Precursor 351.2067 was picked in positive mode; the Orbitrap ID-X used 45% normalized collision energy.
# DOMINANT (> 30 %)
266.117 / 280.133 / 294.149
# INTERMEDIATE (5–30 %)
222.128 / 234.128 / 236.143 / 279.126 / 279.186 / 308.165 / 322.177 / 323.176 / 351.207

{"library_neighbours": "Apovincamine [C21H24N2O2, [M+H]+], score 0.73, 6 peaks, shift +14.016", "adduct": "[M+H]+", "neutral_mass": "350.1994", "formula": "C22H26N2O2", "fragments": "308.165 C20H22NO2+, 294.149 C19H20NO2+, 280.133 C18H18NO2+, 266.117 C17H16NO2+, 236.143 C17H18N+", "class": "Alkaloids and derivatives / Eburnan-type alkaloids", "np_class": "Alkaloids > Tryptophan alkaloids", "name": "vinpocetine", "smiles": "CCOC(=O)C1=CC2(CC)CCCN3CCc4c(n1c1ccccc41)C32", "reported_from": "Catharanthus roseus"}
